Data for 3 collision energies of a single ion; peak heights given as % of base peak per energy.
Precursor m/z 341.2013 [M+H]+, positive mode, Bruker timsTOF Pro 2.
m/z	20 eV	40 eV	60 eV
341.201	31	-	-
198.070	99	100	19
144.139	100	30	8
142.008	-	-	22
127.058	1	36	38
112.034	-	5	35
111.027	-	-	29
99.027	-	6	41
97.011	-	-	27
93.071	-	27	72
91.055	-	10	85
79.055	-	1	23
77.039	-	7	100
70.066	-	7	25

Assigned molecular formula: C16H28N4O2S
State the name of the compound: N-[(5-tert-butyl-1,3,4-thiadiazol-2-yl)methyl]-3-(2-methylpropoxy)pyrrolidine-1-carboxamide
Predicted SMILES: CC(C)COC1CCN(C(=O)NCc2nnc(C(C)(C)C)s2)C1
